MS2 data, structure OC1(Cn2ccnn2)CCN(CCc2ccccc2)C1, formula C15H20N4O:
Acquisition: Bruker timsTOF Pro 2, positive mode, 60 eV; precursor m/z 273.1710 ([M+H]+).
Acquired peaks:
77.040 685 C6H5+
79.056 442 C6H7+
82.066 22 C5H8N+
86.061 30 C4H8NO+
91.056 70 C7H7+
94.066 21 C6H8N+
96.082 123 C6H10N+
103.055 550 C8H7+
105.071 999 C8H9+
115.055 20 C9H7+
